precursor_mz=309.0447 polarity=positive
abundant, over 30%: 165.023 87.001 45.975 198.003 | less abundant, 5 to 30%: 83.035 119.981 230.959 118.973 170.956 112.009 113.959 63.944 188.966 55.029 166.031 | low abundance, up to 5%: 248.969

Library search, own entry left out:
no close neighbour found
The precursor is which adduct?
[M+H]+
Determine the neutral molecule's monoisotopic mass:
308.0375
Composition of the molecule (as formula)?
C8H8N10S2
Peak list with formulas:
112.009 C4H4N2S+; 83.035 C2H3N4+
How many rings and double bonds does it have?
10
Structure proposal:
Cn1nnnc1Sc1ccc(Sc2nnnn2C)nn1
Instrument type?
Orbitrap ID-X
Which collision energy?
NCE 20
